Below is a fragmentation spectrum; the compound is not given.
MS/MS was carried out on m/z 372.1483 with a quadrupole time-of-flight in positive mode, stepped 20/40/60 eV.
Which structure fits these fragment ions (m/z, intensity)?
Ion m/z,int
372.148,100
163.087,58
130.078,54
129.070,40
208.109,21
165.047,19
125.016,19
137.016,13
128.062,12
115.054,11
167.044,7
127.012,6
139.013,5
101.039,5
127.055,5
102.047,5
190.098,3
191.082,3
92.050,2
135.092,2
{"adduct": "[M+H]+", "formula": "C20H22ClN3O2", "groups": "amide, aniline nitrogen, benzene ring, pyridine, morpholine, aryl chloride", "smiles": "O=C(NCC1(c2ccccc2Cl)CC1)c1cc(N2CCOCC2)ccn1"}
